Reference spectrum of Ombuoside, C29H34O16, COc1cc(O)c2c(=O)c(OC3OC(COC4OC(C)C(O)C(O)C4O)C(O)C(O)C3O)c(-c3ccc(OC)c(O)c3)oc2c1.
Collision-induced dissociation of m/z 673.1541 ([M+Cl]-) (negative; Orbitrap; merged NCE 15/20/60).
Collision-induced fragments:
| m/z | rel. int. |
|---|---|
| 314.042 | 100 |
| 299.019 | 54 |
| 329.066 | 32 |
| 637.178 | 9 |
| 271.024 | 8 |
